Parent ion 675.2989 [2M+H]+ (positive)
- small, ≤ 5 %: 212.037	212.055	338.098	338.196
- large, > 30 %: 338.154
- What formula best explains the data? C16H23N3O3S
- Identify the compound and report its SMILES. CCNS(=O)(=O)c1ccc(C(=O)N2CC3CN(C)CC3C2)cc1
- Compound: 4-[(3aR,6aS)-5-methyl-octahydropyrrolo[3,4-c]pyrrole-2-carbonyl]-N-ethylbenzene-1-sulfonamide
- MS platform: Bruker timsTOF Pro 2
- Energy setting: 20/40/60 eV combined
- CCS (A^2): 263.8
